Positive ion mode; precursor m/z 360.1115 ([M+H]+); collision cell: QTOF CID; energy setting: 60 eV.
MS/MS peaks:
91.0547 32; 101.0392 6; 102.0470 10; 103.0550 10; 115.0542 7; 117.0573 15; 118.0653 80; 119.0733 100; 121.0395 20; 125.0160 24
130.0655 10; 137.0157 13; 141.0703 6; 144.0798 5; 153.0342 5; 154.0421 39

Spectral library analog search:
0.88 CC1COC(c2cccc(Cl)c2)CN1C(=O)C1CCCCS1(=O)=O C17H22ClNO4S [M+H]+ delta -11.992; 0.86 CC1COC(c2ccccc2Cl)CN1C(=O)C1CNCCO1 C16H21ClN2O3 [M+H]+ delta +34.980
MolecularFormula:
C18H18ClN3O3
Give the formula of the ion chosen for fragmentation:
C18H19ClN3O3+
Note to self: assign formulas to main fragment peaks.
154.0421 C8H9ClN+; 137.0157 C8H6Cl+; 125.0160 C7H6Cl+; 121.0395 C6H5N2O+; 119.0733 C8H9N+; 118.0653 C8H8N+; 117.0573 C8H7N+; 91.0547 C7H7+
Any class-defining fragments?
125.0160 = chlorobenzyl, 91.0547 = benzyl/tropylium
Elucidated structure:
Cc1onc(CC(=O)N2CC(c3ccccc3Cl)OCC2C)c1C#N
